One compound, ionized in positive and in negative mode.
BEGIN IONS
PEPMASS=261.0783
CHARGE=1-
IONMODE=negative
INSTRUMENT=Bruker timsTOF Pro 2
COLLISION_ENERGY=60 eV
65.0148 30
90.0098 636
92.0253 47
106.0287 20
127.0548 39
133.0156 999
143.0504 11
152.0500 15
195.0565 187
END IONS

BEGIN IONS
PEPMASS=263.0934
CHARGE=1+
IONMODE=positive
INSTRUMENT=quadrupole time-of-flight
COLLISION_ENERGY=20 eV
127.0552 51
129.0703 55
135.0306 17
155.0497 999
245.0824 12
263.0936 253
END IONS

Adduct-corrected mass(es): 262.0856 from 261.0783 as [M-H]-, 262.0861 from 263.0934 as [M+H]+.
formula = C15H10N4O
fragments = from the [M-H]- precursor, 133.0156 C5HN4O-, 127.0548 C10H7-, 92.0253 C4H2N3-, 90.0098 C4N3-
smiles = N#Cc1cnn(C(=O)c2ccc3ccccc3c2)c1N
